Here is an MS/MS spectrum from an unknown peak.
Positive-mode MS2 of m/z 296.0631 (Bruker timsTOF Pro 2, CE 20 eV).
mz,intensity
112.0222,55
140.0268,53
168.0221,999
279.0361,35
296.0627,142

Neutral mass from [M+H]+: 296.0631 - 1.0073 = 295.0558 Da.
Only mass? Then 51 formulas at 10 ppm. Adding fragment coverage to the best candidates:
C11H13N5OS2 -1.1 ppm, 100%
C8H11F2N5O3S +2.6 ppm, 100%
C13H8F3N3O2 -3.5 ppm, 100%
C13H14ClN3OS +4.1 ppm, 100%
C6H13F3N3O5P +4.5 ppm, 100%
Fragments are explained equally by C13H14ClN3OS and C11H13N5OS2; identified formula C13H14ClN3OS (+4.1 ppm, RDBE 8).
Major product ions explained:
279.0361 C13H12ClN2OS+, loss of ammonia (H3N)
140.0268 C7H7ClN+, loss of C6H8N2OS
112.0222 C5H6NS+, loss of C8H9ClN2O
Compound: C(NC(=O)c1cc(NC)ccc1Cl)c1nc(C)cs1; Formula: C13H14ClN3OS
